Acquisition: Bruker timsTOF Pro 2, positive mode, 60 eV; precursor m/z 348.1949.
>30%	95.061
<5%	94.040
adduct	[M+H]+
neutral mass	347.1870
candidate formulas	C16H22FN7O (+1.8 ppm), C19H21N7 (+5.1 ppm), C18H31ClFNS (+7.6 ppm); 35 CHNOPSFCl formulas within 10 ppm
formula	C16H22FN7O
fragments	95.061 C5H7N2+
smiles	CN(CC1CC(F)CN1Cc1ccnn1C)C(=O)c1nccnc1N
